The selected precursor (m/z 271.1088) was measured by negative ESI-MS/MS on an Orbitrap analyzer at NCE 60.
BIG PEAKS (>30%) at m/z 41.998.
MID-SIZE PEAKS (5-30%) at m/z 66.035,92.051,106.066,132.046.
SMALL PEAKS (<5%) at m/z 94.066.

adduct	[M-H]-
formula	C15H16N2O3
smiles	Cc1ccc(C(=O)O)cc1NC(=O)C1(C#N)CCCC1
